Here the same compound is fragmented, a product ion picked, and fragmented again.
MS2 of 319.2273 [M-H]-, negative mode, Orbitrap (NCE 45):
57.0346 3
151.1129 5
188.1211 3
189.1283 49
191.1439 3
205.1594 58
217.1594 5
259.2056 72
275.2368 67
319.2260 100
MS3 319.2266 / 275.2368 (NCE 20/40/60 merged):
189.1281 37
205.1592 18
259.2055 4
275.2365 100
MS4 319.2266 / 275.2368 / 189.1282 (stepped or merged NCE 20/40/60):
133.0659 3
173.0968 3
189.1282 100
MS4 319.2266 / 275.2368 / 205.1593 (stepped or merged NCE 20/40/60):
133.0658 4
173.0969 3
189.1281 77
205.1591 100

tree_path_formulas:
C20H31O3-, minus CO2 gives C19H31O-, minus C6H14 gives C13H17O-
C20H31O3-, minus CO2 gives C19H31O-, minus C5H10 gives C14H21O-
Q: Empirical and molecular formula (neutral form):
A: C20H32O3
Q: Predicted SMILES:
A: CC1=CC(=O)C2C(C)(C)CCCC2(C)C1CCC(C)CC(=O)O
Q: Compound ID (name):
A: 6-Oxocativic acid
